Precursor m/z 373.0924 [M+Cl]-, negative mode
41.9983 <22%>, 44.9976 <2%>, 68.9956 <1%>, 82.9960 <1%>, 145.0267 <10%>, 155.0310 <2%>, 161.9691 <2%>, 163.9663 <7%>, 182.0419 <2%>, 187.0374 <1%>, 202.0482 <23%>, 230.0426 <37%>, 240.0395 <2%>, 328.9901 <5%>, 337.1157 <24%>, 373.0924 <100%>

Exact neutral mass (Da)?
338.1242
Which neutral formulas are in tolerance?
C20H16F2N2O (-0.2 ppm), C7H15F5N8O2 (-2.4 ppm), C23H15FN2 (+3.2 ppm), C17H17F3N2O2 (-3.6 ppm), C7H21ClF2N8OS (+4.2 ppm); 36 CHNOPSFCl formulas within 5 ppm
State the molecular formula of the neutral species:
C17H17F3N2O2
Annotate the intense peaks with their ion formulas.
337.1157 C17H16F3N2O2-, 202.0482 C9H7F3NO-, 145.0267 C7H4F3-, 41.9983 CNO-
Structure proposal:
Cc1ccc(NC(=O)NCC(O)c2ccc(C(F)(F)F)cc2)cc1
Instrument:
Orbitrap ID-X, MSn scans merged into one pseudo-MS2
Which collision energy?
merged NCE 15/20/40/60
